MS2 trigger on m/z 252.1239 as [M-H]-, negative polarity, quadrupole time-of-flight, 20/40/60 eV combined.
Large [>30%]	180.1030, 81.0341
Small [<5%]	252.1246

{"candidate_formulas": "C11H21F2NOS (-0.1 ppm), C13H19NO4 (-0.9 ppm), C8H20ClN5O2 (+2.5 ppm), C11H18F3NO2 (+8.7 ppm), C9H15N7O2 (+9.7 ppm); 10 CHNOPSFCl formulas within 10 ppm", "formula": "C13H19NO4", "smiles": "Cc1ccoc1C(=O)N(CCC(=O)O)CC(C)C", "name": "3-[1-(3-methylfuran-2-yl)-N-(2-methylpropyl)formamido]propanoic acid"}
